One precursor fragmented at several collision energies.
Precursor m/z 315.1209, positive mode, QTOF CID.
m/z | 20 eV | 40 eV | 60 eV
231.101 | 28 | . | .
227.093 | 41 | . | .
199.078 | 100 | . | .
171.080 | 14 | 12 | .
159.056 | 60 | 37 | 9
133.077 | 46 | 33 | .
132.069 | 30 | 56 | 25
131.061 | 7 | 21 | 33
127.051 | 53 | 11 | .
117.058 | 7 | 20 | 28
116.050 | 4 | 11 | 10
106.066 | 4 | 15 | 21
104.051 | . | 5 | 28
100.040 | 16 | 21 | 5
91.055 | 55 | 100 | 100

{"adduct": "[M+H]+", "fragments": "159.056 C9H7N2O+, 133.077 C8H9N2+, 132.069 C8H8N2+, 131.061 C8H7N2+, 91.055 C7H7+", "formula": "C14H14N6O3", "smiles": "n1oc(Cn2nnc(CC(=O)OC)n2)nc1Cc1ccccc1"}
